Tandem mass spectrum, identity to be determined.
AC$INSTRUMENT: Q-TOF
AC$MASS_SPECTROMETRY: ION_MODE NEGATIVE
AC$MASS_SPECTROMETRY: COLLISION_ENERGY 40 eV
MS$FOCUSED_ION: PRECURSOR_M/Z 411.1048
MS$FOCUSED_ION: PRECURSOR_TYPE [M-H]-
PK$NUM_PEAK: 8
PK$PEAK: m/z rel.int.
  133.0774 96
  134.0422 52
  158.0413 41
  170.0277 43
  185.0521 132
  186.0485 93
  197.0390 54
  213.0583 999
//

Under [M-H]-, neutral M equals 411.1048 + 1.0073 = 412.1121 Da.
Of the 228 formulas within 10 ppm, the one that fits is C19H17FN6O2S (+0.7 ppm, RDBE 14).
Fragments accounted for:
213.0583 C11H6FN4-, loss of C8H10N2O2S
197.0390 C8H9N2O2S-, loss of C11H7FN4
170.0277 C7H8NO2S-, loss of C12H8FN5
Annotated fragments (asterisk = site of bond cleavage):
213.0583 *c1ccc2nnc(-c3ccc(F)cc3)n2n1
197.0390 *NCc1ccc(S(N)(=O)=O)c(C)c1
170.0277 *c1ccc(S(N)(=O)=O)c(C)c1
What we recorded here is 4-({[3-(4-fluorophenyl)-[1,2,4]triazolo[4,3-b]pyridazin-6-yl]amino}methyl)-2-methylbenzene-1-sulfonamide, with formula C19H17FN6O2S and SMILES Cc1cc(CNc2ccc3nnc(-c4ccc(F)cc4)n3n2)ccc1S(N)(=O)=O.
